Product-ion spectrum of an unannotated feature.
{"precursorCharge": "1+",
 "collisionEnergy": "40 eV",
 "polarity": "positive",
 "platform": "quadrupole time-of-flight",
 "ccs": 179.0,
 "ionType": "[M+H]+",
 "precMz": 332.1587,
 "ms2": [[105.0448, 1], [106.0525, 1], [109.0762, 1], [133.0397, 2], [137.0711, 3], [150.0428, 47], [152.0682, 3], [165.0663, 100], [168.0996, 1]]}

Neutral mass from [M+H]+: 332.1587 - 1.0073 = 331.1514 Da.
Taking C15H20F3N3O2 from the 43 candidates at 10 ppm (+2.0 ppm error, RDBE 6).
What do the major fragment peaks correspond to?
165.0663 C8H9N2O2+, loss of C7H12F3N
152.0682 C6H9F3N+, loss of C9H12N2O2
150.0428 C7H6N2O2+, loss of C8H15F3N
137.0711 C7H9N2O+, loss of C8H12F3NO
Structural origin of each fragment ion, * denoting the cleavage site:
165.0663 *C(=O)Nc1cc(C)cnc1OC
137.0711 *Nc1cc(C)cnc1OC
The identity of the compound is N(C(=O)N1CCC(C(F)(F)F)C1(C)C)c1cc(C)cnc1OC, formula C15H20F3N3O2.
